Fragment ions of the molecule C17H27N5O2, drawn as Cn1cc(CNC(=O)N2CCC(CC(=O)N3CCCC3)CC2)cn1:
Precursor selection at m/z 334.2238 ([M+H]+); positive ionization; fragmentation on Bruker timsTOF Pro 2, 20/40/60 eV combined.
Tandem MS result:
high: 95.061 [C5H7N2+]. mid: 98.061 [C5H8NO+]; 195.150 [C11H19N2O+]; 223.145 [C12H19N2O2+]. low: 82.066 [C5H8N+]; 180.139 [C11H18NO+]; 238.156 [C12H20N3O2+]; 252.172 [C13H22N3O2+].
Collision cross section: 177.3
